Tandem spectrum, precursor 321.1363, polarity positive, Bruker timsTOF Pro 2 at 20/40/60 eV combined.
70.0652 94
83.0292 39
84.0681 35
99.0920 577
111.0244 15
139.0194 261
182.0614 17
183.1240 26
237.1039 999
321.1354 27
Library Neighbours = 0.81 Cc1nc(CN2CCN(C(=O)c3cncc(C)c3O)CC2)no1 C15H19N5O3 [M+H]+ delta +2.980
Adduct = [M+H]+
Candidate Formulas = C15H17FN4O3 (+1.7 ppm), C11H21F4N2O2P (+4.2 ppm), C10H15F3N8O (-9.6 ppm); 49 CHNOPSFCl formulas within 10 ppm
Formula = C15H17FN4O3
Groups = amide; phenol; tertiary amine; benzene ring; piperazine; aryl fluoride
Name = 3-fluoro-2-{4-[(3-methyl-1,2,4-oxadiazol-5-yl)methyl]piperazine-1-carbonyl}phenol
Smiles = c1cc(O)c(C(=O)N2CCN(Cc3nc(C)no3)CC2)c(F)c1
